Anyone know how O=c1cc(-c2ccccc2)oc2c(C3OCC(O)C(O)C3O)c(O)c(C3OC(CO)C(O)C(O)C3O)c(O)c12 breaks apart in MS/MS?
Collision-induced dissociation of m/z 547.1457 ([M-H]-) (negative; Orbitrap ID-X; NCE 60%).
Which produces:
267.065 / 13 C16H11O4-
279.065 / 13 C17H11O4-
280.073 / 39 C17H12O4-
281.081 / 100 C17H13O4-
293.080 / 11 C18H13O4-
295.060 / 14 C17H11O5-
307.060 / 15 C18H11O5-
309.075 / 41 C18H13O5-
321.075 / 15 C19H13O5-
337.070 / 48 C19H13O6-
349.070 / 16 C20H13O6-
367.080 / 27 C20H15O7-
